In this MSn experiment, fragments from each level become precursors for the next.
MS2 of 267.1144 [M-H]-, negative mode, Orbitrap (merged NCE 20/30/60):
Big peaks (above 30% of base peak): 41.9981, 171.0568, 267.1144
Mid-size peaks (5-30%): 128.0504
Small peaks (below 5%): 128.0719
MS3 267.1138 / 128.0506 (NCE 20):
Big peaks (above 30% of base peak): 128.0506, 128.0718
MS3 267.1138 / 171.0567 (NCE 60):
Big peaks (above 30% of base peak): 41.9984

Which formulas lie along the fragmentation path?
C16H15N2O2-, minus C7H9NO2 gives C9H6N-
C16H15N2O2-, minus C6H8O gives C10H7N2O-
{"formula": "C16H16N2O2", "smiles": "O=C(NC1C=CC(CO)C1)c1cccc2cnccc12"}
